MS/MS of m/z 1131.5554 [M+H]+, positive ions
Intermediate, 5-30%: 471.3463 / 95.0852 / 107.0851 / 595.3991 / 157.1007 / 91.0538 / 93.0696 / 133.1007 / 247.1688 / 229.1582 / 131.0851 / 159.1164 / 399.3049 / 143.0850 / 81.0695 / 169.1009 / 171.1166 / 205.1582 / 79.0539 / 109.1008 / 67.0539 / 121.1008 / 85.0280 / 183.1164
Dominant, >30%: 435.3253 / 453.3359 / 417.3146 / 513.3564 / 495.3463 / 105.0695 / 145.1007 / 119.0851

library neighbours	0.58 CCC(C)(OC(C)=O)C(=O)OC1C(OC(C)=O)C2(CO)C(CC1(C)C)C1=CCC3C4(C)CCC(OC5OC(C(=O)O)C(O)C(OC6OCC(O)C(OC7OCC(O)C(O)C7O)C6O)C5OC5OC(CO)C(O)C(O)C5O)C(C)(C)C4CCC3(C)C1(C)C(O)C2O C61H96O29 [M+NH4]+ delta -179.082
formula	C55H86O24
groups	carboxylic acid, ester, alcohol, glycoside
smiles	CC=C(C)C(=O)OC1C(O)C2(COC(C)=O)C(O)CC3(C)C(=CCC4C5(C)CCC(OC6OC(C(=O)O)C(OC7OC(CO)C(O)C(O)C7O)C(O)C6OC6OC(CO)C(O)C(O)C6O)C(C)(CO)C5CCC43C)C2CC1(C)C
main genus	Aesculus
instrument	Orbitrap ID-X, MSn scans merged into one pseudo-MS2
collision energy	stepped or merged NCE 15/20/40/60
